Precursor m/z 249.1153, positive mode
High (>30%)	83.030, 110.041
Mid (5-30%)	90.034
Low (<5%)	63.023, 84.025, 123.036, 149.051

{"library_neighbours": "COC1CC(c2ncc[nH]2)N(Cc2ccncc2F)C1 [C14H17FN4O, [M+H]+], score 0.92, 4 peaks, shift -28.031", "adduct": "[M+H]+", "candidate_formulas": "C12H13FN4O (+2.8 ppm), C15H12N4 (+7.4 ppm), C7H13F5N4 (+8.0 ppm); 14 CHNOPSFCl formulas within 10 ppm", "formula": "C12H13FN4O", "fragments": "110.041 C6H5FN+; 63.023 C5H3+", "smiles": "CCOc1cc(NCc2ncccc2F)ncn1", "name": "6-ethoxy-N-[(3-fluoropyridin-2-yl)methyl]pyrimidin-4-amine", "instrument": "Bruker timsTOF Pro 2", "collision_energy": "60 eV", "ccs": "154.5"}
